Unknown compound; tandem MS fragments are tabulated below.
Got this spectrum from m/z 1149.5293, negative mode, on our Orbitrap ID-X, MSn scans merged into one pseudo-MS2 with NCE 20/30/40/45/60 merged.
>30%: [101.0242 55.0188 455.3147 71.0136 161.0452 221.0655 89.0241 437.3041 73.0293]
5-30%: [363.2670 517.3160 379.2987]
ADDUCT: [M-H]-
NEUTRAL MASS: 1150.5407
PRECURSOR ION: C54H85O26-
FRAGMENTS: 455.3147 C29H43O4-; 437.3041 C29H41O3-; 221.0655 C8H13O7-; 161.0452 C6H9O5-; 101.0242 C4H5O3-; 89.0241 C3H5O3-; 71.0136 C3H3O2-; 55.0188 C3H3O-
FORMULA: C54H86O26
RDBE: 12
CLASS: Prenol lipids / Terpene glycosides
GROUPS: carboxylic acid, ester, alcohol, glycoside
SMILES: CC1OC(OC2C(CO)OC(OCC3OC(OC(=O)C45CCC6(C)C(=CCC7C8(C)CC(O)C(O)C(C)(C(=O)O)C8CCC76C)C4CC(C)(C)CC5O)C(OC4OC(CO)C(O)C(O)C4O)C(O)C3O)C(O)C2O)C(O)C(O)C1O
